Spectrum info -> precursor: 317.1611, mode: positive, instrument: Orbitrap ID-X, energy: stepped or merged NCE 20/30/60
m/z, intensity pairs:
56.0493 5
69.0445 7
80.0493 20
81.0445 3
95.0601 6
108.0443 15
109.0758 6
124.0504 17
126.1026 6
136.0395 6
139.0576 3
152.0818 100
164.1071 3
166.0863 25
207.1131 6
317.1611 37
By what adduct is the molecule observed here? [M+H]+
What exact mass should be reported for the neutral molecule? 316.1535
What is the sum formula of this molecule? C16H20N4O3
Report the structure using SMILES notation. CCc1nn(C)cc1NC(=O)Nc1ccc2c(c1)OC(C)(C)O2
